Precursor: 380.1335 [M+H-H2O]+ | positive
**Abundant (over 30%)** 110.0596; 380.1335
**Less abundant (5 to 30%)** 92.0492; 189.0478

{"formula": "C20H20FN5OS", "fragments": "92.0492 C6H6N+", "smiles": "Cc1cccc(NCC2CCCN2C(=O)c2csc(-c3ncccc3F)n2)n1", "instrument": "Orbitrap ID-X", "collision_energy": "merged NCE 20/60"}
